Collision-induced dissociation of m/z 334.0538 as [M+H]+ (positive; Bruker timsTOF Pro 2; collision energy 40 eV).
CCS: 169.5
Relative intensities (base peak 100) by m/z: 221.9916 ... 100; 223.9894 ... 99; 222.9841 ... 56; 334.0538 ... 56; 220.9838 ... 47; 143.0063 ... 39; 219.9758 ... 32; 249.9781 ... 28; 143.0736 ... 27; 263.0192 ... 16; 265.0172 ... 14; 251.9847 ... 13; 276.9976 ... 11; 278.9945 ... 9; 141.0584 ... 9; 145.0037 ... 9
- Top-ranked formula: C15H16BrN3O
- What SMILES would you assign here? Cc1cc(C(=O)N2CCC(N)C2)c2cc(Br)ccc2n1
